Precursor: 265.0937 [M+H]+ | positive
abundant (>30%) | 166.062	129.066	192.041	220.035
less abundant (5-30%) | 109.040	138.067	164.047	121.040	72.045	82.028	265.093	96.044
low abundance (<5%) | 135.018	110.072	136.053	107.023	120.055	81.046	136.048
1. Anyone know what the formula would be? C11H12N4O4
2. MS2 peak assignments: 192.041 C8H6N3O3+, 166.062 C7H8N3O2+, 129.066 C5H9N2O2+
3. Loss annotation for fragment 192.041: C3H7NO
4. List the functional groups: amide; furan
5. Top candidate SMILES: CCNC(=O)C(=O)NCc1nc(-c2ccco2)no1
6. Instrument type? Bruker timsTOF Pro 2
7. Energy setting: 20/40/60 eV combined
8. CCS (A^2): 156.0
